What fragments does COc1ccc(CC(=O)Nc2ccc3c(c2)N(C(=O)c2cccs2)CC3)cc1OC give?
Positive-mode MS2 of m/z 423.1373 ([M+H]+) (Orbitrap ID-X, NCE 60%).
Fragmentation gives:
over 30%: 110.990; 151.075 | 5 to 30%: 133.076; 143.060; 161.071; 245.075 | up to 5%: 107.049
